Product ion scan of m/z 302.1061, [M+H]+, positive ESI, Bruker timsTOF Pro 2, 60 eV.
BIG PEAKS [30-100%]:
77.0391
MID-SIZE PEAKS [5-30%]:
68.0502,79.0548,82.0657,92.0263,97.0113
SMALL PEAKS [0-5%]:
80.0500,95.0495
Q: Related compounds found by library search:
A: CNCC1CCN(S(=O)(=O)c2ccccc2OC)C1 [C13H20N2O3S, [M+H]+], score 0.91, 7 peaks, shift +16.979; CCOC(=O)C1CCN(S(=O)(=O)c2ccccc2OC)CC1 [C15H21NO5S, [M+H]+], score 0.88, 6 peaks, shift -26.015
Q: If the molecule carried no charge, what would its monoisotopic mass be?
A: 301.0984
Q: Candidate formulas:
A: C8H18Cl2FN7 (+1.2 ppm), C13H19NO5S (+1.4 ppm), C15H16N3O2P (+2.7 ppm); 39 CHNOPSFCl formulas within 10 ppm
Q: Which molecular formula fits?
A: C13H19NO5S
Q: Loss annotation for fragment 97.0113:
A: C8H15NO5
Q: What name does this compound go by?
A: [(2S,4R)-4-methoxy-1-(2-methoxybenzenesulfonyl)pyrrolidin-2-yl]methanol
Q: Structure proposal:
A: COc1ccccc1S(=O)(=O)N1CC(OC)CC1CO
